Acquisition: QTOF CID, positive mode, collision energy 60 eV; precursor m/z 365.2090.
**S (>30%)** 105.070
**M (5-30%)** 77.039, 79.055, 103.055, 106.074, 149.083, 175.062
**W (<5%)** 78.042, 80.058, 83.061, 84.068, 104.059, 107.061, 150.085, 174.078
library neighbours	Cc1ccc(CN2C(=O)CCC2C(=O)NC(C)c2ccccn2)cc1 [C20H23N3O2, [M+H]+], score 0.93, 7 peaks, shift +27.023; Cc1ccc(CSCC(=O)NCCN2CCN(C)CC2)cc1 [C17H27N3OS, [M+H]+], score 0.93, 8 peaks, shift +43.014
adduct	[M+H]+
candidate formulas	C20H24N6O (+1.5 ppm), C14H26F2N6O3 (-4.7 ppm), C17H28N6OS (-7.7 ppm), C21H29FO4 (-9.0 ppm); 43 CHNOPSFCl formulas within 10 ppm
formula	C20H24N6O
fragments	149.083 C7H9N4+; 105.070 C8H9+; 103.055 C8H7+; 79.055 C6H7+; 77.039 C6H5+
smiles	Cc1cccc(CN2CCN(C(=O)c3nc4nc(C)cc(C)n4n3)CC2)c1
name	1-{5,7-dimethyl-[1,2,4]triazolo[1,5-a]pyrimidine-2-carbonyl}-4-[(3-methylphenyl)methyl]piperazine
